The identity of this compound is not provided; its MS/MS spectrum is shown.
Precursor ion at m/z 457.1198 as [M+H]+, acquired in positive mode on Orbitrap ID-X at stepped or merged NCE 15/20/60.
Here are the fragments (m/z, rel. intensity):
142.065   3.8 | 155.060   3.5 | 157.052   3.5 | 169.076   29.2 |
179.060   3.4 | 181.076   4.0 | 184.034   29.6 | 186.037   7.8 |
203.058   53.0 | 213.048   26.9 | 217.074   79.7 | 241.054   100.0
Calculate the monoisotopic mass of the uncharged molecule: 456.1135
The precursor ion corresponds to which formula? C21H22ClN6O2S+
What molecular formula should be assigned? C21H21ClN6O2S
Rings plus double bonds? 14
Contained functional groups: ester; methoxy; benzene ring; thiophene; imidazole; aryl chloride
Proposed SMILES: CCCCc1nc(Cl)c(C(=O)OC)n1Cc1ccc(-c2ccccc2-c2nn[nH]n2)s1
